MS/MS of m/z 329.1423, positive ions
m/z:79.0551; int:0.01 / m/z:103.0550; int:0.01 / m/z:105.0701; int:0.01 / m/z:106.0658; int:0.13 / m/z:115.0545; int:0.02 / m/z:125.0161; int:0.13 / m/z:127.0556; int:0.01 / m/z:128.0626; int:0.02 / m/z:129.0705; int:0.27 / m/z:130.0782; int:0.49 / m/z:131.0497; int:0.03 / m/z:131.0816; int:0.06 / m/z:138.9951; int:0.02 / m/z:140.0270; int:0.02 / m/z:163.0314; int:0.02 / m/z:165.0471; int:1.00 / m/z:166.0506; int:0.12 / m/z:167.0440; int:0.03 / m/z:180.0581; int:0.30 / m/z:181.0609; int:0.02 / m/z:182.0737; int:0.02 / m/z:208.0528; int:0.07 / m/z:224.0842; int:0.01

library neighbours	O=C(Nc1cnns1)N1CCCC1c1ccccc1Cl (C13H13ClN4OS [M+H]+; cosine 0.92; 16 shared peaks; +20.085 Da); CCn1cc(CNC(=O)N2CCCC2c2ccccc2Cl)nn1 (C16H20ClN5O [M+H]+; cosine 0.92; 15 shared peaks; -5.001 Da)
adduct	[M+H]+
formula	C19H21ClN2O
fragments	180.0581 C10H11ClN+, 165.0471 C10H10Cl+, 130.0782 C10H10+, 129.0705 C10H9+, 106.0658 C7H8N+
groups	amide; primary amine; benzene ring; pyrrolidine; aryl chloride
smiles	NC(CC(=O)N1CCCC1c1ccc(Cl)cc1)c1ccccc1
instrument	Bruker timsTOF Pro 2
collision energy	40 eV
ccs	176.4
